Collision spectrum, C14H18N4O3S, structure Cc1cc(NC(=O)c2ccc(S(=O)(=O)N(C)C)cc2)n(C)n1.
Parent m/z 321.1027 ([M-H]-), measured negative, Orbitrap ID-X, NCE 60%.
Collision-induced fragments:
BEGIN PEAKS
41.998  6
63.962  10
64.970  5
80.026  11
108.012  26
108.021  4
135.008  6
138.066  15
139.993  20
141.001  12
213.090  100
217.085  5
END PEAKS
